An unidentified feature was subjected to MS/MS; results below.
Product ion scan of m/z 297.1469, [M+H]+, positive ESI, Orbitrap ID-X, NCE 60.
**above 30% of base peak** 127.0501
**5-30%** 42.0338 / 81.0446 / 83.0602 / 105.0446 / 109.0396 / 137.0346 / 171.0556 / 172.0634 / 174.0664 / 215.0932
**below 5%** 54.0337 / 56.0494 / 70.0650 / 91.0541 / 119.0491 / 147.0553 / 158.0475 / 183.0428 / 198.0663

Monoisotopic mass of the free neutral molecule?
296.1386
Elemental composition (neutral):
C15H16N6O
DBE:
11
Which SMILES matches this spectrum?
c1(C)cc(C)n(-c2ccc(NC(=O)c3cn(C)cn3)cn2)n1
